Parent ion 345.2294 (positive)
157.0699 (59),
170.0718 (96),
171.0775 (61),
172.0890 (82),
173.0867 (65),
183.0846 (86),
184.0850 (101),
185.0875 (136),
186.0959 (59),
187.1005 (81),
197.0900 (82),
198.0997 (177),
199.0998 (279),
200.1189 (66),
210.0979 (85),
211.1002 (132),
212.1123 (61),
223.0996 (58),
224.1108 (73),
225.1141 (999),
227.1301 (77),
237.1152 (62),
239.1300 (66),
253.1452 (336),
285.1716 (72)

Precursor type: [M+H]+. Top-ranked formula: C19H28N4O2. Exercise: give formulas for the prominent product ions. 253.1452 C15H17N4+; 225.1141 C13H13N4+; 211.1002 C12H11N4+; 199.0998 C11H11N4+; 170.0718 C10H8N3+. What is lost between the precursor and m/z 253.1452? C4H12O2. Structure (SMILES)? COC1CCCN(c2cc(C)nc(N3CCCC(OC)C3)c2C#N)C1. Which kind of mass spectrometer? Bruker timsTOF Pro 2. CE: 60 eV. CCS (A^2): 184.6.
